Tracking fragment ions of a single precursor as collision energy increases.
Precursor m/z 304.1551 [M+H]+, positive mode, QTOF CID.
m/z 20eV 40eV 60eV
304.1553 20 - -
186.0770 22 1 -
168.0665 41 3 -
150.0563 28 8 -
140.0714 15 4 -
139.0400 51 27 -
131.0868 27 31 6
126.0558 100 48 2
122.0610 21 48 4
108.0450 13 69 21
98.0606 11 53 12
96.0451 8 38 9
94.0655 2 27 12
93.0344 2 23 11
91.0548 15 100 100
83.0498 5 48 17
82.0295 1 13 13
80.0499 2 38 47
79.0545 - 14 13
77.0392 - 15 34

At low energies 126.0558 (C6H8NO2+) dominates the spectrum; 91.0548 (C7H7+) does so at high energies.
Q: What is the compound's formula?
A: C17H21NO4
Q: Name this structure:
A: (1R,2S,3R)-5-(3-methyl-2-phenylazetidine-1-carbonyl)cyclohex-4-ene-1,2,3-triol
Q: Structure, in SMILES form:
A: CC1CN(C(=O)C2=CC(O)C(O)C(O)C2)C1c1ccccc1
